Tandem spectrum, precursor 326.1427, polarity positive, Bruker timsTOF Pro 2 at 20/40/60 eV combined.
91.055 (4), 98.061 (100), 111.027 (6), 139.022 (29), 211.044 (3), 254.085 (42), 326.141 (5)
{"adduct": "[M+H]+", "neutral_mass": "325.1348", "formula": "C16H23NO4S", "precursor_ion": "C16H24NO4S+", "fragments": "254.085 C12H16NO3S+; 139.022 C7H7OS+; 98.061 C5H8NO+", "groups": "amide, sulfone, benzene ring, morpholine", "smiles": "Cc1ccc(S(=O)(=O)CCC(=O)N2CCOCC2(C)C)cc1", "name": "1-(3,3-dimethylmorpholin-4-yl)-3-(4-methylbenzenesulfonyl)propan-1-one"}
